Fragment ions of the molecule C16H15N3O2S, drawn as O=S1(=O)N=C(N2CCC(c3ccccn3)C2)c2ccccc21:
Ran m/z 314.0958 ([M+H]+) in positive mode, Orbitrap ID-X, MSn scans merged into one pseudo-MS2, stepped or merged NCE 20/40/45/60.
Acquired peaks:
78.0338:31 [C5H4N+]
89.0385:140 [C7H5+]
90.0463:111 [C7H6+]
117.0571:389 [C8H7N+]
118.0649:45 [C8H8N+]
120.0805:65 [C8H10N+]
130.0397:45
130.0649:92 [C9H8N+]
132.0805:742 [C9H10N+]
147.0913:43 [C9H11N2+]
314.0959:1000 [C16H16N3O2S+]
